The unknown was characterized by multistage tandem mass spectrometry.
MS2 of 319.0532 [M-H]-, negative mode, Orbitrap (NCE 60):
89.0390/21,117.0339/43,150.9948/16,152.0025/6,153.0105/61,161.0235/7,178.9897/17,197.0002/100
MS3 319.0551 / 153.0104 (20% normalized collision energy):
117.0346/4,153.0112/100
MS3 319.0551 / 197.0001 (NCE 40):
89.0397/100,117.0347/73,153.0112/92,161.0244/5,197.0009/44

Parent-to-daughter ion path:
C17H13ClFO3-, minus C9H7FO2 gives C8H6ClO-
C17H13ClFO3-, minus C8H7F gives C9H6ClO3-
Formula	C17H14ClFO3
Smiles	O=C(C=Cc1ccc(Cl)c(O)c1)OCCc1ccc(F)cc1
Name	(E)-4-FLUOROPHENETHYL 3-(4-CHLORO-3-HYDROXYPHENYL)ACRYLATE
